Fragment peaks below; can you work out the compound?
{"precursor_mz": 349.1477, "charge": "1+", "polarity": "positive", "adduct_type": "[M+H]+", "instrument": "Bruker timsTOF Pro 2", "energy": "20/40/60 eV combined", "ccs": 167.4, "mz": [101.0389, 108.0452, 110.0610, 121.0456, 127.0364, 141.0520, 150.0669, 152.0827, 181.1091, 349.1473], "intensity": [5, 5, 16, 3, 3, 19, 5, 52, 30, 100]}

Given [M+H]+, one obtains M = 349.1477 - 1.0073 = 348.1404 Da.
Accurate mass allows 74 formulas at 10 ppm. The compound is C17H18F2N4O2 (+1.8 ppm, 10 rings plus double bonds).
What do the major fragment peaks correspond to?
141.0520 C8H7F2+, loss of C9H12N4O2
127.0364 C7H5F2+, loss of C10H14N4O2
101.0389 C8H5+, loss of C9H14F2N4O2
Cleavage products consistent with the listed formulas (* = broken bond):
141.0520 *CCc1cccc(F)c1F
127.0364 *Cc1cccc(F)c1F
Record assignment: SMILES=Nc1nc(O)cc(C2CCN(C(=O)CCc3cccc(F)c3F)C2)n1; formula=C17H18F2N4O2
